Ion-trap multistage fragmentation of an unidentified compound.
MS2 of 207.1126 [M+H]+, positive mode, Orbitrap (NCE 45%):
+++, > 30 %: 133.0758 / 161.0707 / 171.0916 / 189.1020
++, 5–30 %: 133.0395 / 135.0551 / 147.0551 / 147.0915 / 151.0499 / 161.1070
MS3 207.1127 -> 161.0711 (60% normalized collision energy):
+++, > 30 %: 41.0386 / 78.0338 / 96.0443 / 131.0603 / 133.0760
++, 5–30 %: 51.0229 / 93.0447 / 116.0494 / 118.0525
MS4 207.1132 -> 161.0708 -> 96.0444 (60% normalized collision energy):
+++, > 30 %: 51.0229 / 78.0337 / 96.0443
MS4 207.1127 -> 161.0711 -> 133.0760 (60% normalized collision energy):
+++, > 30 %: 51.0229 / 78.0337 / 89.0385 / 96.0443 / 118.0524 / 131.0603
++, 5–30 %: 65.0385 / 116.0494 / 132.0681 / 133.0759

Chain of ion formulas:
C11H15N2O2+ -(C2H6O)-> C9H9N2O+ -(C4H3N)-> C5H6NO+
C11H15N2O2+ -(C2H6O)-> C9H9N2O+ -(CO)-> C8H9N2+
Formula: C11H14N2O2
Smiles: O=C(O)c1cccnc1N1CCCCC1
Name: 2-Piperidinonicotinic acid
